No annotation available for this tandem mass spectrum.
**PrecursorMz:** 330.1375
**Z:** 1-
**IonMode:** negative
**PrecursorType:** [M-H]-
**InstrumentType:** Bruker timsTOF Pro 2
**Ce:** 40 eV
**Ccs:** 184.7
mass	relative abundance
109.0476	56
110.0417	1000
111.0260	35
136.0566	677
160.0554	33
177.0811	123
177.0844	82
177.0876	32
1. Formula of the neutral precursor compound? C16H18FN5O2
2. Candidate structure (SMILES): CC(=O)NCc1cn(C2CCCN(c3cccc(F)c3)C2=O)nn1
